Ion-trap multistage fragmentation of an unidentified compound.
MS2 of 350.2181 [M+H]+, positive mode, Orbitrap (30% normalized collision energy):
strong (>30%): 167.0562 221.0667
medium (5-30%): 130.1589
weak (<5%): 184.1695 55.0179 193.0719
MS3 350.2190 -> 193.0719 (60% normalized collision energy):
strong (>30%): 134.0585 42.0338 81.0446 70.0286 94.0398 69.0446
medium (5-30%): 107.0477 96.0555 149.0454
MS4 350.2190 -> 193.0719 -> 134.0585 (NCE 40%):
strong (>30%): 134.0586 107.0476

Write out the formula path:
C17H28N5O3+ -(C9H19NO)-> C8H9N4O2+ -(C2H3O2)-> C6H6N4+
- Composition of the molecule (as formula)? C17H27N5O3
- Canonical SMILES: CC(C)CN(CC(C)C)C(=O)CCn1c(=O)c2[nH]cnc2n(C)c1=O
